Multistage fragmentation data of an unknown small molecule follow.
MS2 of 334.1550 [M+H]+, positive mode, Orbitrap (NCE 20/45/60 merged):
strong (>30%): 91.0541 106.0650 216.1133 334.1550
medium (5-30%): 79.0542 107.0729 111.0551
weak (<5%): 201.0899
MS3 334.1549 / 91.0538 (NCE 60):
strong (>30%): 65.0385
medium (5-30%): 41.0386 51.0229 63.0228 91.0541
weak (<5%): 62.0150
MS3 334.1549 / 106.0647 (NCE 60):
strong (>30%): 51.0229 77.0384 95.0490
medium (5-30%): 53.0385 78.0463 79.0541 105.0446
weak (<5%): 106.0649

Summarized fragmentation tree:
C20H20N3O2+, minus C13H13N3O2 gives C7H7+
C20H20N3O2+, minus C13H12N2O2 gives C7H8N+
Question: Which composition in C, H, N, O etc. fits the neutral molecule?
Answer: C20H19N3O2
Question: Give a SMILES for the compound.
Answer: Cc1ccc(Oc2ccc(N(C)C(=O)Cc3ccccc3)cc2)nn1
